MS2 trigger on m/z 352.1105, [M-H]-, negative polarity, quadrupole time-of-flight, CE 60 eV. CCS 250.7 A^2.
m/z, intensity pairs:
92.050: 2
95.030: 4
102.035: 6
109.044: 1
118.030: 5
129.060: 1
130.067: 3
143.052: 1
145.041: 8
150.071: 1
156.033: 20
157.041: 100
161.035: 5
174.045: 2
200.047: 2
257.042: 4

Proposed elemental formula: C19H16FN3O3. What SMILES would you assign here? O=C(Cn1c(=O)[nH]c2ccccc2c1=O)N1CCc2cccc(F)c2C1.
